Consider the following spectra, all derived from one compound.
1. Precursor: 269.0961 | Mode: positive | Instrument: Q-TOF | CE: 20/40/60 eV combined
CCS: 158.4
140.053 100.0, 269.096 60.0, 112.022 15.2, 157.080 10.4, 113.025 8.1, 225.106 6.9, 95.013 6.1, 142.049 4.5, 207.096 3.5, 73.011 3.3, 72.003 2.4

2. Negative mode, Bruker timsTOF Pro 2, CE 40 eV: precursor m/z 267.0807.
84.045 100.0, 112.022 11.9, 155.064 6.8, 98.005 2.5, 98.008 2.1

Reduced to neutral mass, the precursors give 268.0888 from 269.0961 as [M+H]+, 268.0880 from 267.0807 as [M-H]-.
Which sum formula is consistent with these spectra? C12H16N2O3S
Annotated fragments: from the [M-H]- precursor, 155.064 C7H11N2S-, 112.022 C5H6NS-, 84.045 C4H6NO-
Output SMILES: C(=O)(NCCCc1nc(C)cs1)C1(C(=O)O)CC1
